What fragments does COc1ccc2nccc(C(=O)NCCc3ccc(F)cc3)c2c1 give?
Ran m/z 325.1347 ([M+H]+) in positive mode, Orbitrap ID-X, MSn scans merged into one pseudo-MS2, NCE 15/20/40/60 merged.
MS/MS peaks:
65.0385 2
89.0385 8 C7H5+
104.0494 3
116.0494 3 C8H6N+
117.0572 7 C8H7N+
130.0651 5 C9H8N+
133.0522 4
145.0522 7 C9H7NO+
148.0392 11
158.0600 2 C10H8NO+
159.0678 54 C10H9NO+
160.0630 3 C9H8N2O+
160.0757 10 C10H10NO+
161.0472 5
176.0707 4
203.0816 8 C11H11N2O2+
325.1345 100 C19H18FN2O2+
